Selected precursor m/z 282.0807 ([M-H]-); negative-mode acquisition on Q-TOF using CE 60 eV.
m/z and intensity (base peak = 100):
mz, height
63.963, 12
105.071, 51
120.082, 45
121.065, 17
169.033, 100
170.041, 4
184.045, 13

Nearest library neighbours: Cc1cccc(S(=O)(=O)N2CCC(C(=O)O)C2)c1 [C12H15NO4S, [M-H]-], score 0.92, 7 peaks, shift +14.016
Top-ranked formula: C13H17NO4S
What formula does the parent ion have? C13H16NO4S-
For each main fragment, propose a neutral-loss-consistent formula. 184.045 C8H10NO2S-; 169.033 C8H9O2S-; 105.071 C8H9-
SMILES: Cc1ccc(S(=O)(=O)N2CCC(C(=O)O)C2)cc1C
